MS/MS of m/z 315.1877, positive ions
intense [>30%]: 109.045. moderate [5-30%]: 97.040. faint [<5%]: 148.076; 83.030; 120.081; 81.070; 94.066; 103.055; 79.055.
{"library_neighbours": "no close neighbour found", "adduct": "[M+H]+", "formula": "C19H23FN2O", "fragments": "148.076 C9H10NO+, 109.045 C7H6F+, 97.040 C4H5N2O+", "smiles": "CCC(Cc1ccc(F)cc1)NC(=O)C1(C#N)CC12CCCC2", "instrument": "Bruker timsTOF Pro 2", "collision_energy": "40 eV", "ccs": "175.6"}
